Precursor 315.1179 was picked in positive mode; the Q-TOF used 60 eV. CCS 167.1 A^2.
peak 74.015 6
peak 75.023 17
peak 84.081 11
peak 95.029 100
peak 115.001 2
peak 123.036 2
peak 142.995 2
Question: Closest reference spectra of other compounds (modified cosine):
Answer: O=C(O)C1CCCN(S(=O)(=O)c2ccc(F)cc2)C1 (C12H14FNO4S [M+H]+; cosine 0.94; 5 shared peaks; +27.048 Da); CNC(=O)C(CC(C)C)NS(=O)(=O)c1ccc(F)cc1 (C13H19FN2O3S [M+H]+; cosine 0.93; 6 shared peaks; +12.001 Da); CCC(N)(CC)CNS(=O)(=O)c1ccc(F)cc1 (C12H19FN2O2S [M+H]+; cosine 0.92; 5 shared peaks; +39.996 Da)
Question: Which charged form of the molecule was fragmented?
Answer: [M+H]+
Question: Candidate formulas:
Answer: C22H15FO (-0.2 ppm), C14H16F6O (+0.3 ppm), C14H17ClF2N4 (-1.1 ppm), C14H19FN2O3S (+1.9 ppm), C11H17F3N2O5 (+5.3 ppm); 51 CHNOPSFCl formulas within 10 ppm
Question: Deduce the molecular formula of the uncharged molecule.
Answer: C14H19FN2O3S
Question: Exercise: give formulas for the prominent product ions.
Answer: 95.029 C6H4F+, 84.081 C5H10N+, 75.023 C6H3+, 74.015 C6H2+
Question: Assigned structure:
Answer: Fc1ccc(S(=O)(=O)NC2(C(=O)NCC)CCCC2)cc1
Question: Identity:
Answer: N-ethyl-1-(4-fluorobenzenesulfonamido)cyclopentane-1-carboxamide
